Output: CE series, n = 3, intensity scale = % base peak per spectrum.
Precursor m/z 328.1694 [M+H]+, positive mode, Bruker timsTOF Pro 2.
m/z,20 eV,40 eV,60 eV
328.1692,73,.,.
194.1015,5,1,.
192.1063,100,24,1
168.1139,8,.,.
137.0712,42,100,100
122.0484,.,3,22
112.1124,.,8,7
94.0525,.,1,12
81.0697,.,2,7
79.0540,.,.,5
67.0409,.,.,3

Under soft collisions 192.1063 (C8H18NO2S+) leads; under hard collisions 137.0712 (C7H9N2O+) leads.
FRAGMENTS	192.1063 C8H18NO2S+, 137.0712 C7H9N2O+, 122.0484 C6H6N2O+, 94.0525 C5H6N2+
FORMULA	C15H25N3O3S
NAME	N-(2-methanesulfonylcyclohexyl)-N-methyl-5-(propan-2-yl)-1H-pyrazole-3-carboxamide
SMILES	CC(C)c1cc(C(=O)N(C)C2CCCCC2S(C)(=O)=O)n[nH]1
